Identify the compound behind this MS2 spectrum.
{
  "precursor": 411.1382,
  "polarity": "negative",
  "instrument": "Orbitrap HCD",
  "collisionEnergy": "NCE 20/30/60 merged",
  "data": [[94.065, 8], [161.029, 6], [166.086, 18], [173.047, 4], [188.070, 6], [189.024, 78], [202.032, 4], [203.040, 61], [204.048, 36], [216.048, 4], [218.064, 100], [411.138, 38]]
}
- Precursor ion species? [M-H]-
- Formula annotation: C22H24N2O4S
- Can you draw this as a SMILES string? CCOC(=O)c1c(C)[nH]c(C(=O)CSc2cc(C)c3ccc(OC)cc3n2)c1C
